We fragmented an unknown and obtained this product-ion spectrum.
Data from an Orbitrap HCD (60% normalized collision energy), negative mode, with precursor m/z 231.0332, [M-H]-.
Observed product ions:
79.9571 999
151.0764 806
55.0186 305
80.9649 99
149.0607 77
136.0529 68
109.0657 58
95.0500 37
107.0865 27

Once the [M-H]- adduct is accounted for, M = 231.0332 + 1.0073 = 232.0405 Da.
Within 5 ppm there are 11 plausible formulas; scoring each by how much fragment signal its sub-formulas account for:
C9H12O5S -0.3 ppm, 100%
C11H9N2O2P +1.3 ppm, 17%
C8H10FN2O3P -3.6 ppm, 19%
C9H10ClFN2O2 -4.3 ppm, 22%
Since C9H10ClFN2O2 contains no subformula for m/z 79.9571, and C9H12O5S yields O3S-, the latter is preferred.
The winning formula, C9H12O5S, shows a -0.3 ppm deviation and RDBE 4.
Product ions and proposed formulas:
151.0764 C9H11O2-, loss of sulfur trioxide (O3S)
149.0607 C9H9O2-, loss of H2O3S
136.0529 C8H8O2-, loss of CH3O3S
109.0657 C7H9O-, loss of C2H2O4S
80.9649 HO3S-, loss of C9H10O2
79.9571 O3S-, loss of C9H11O2; SO3 radical anion
Fragment-to-structure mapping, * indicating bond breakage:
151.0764 *Oc1cc(C)c(C)c(O)c1C
149.0607 *Oc1cc(C)c(C)c(O)c1C
80.9649 *S(=O)(=O)O
79.9571 *S(=O)(=O)O
All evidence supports C9H12O5S with the connectivity c1(C)c(OS(=O)(=O)O)cc(C)c(C)c1O.
